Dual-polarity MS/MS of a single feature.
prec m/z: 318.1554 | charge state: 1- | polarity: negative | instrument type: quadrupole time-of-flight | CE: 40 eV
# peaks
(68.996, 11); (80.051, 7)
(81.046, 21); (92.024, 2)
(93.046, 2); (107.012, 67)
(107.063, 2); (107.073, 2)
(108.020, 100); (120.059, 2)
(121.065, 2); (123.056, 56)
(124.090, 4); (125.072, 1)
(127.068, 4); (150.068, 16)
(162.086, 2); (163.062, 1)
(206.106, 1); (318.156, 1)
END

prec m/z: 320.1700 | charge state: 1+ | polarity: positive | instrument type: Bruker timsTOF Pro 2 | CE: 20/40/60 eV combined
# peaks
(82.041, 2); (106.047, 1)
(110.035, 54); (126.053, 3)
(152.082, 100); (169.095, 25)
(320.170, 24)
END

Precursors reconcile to 319.1627 from 318.1554 as [M-H]-; 319.1627 from 320.1700 as [M+H]+.
formula: C13H20F3N5O
fragments: from the [M+H]+ precursor, 169.095 C6H12F3N2+; 152.082 C7H10N3O+; 126.053 C4H7F3N+; 110.035 C4H4N3O+
smiles: CCCn1cc(NC(=O)N2CCN(CC(F)(F)F)CC2)cn1
